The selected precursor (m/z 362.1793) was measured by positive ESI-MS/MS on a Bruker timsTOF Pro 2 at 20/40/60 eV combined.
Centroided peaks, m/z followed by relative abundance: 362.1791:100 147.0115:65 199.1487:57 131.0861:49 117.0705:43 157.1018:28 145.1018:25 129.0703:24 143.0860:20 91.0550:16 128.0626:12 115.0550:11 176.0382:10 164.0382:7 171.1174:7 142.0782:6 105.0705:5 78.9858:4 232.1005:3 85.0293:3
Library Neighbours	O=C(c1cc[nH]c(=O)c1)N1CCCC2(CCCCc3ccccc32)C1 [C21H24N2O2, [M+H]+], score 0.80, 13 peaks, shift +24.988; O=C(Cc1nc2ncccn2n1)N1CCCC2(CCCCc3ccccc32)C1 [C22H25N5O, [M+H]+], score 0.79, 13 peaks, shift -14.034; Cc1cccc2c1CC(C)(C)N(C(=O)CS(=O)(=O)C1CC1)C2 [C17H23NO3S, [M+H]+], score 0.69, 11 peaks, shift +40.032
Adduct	[M+H]+
Neutral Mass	361.1712
Candidate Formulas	C20H27NO3S (+2.4 ppm), C18H24FN5S (-4.5 ppm), C17H29Cl2N3O (+9.0 ppm); 54 CHNOPSFCl formulas within 10 ppm
Formula	C20H27NO3S
Fragments	199.1487 C15H19+; 157.1018 C12H13+; 147.0115 C5H7O3S+; 145.1018 C11H13+; 143.0860 C11H11+; 131.0861 C10H11+; 129.0703 C10H9+; 117.0705 C9H9+
Rdbe	8
Smiles	CS(=O)(=O)C1(C(=O)N2CCCC3(CCCCc4ccccc43)C2)CC1
